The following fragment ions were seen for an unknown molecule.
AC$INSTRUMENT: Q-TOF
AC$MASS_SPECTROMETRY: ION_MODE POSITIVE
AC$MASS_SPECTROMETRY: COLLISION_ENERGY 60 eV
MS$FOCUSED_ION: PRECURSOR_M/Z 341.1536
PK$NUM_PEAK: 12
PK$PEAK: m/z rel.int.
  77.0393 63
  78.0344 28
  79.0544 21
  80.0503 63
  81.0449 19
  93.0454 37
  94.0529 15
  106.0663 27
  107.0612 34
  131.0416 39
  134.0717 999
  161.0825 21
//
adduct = [M+H]+
precursor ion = C14H19F2N6O2+
formula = C14H18F2N6O2
rdbe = 8
smiles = COCc1nc2n(n1)CC(NC(=O)Cn1ccc(C(F)F)n1)CC2
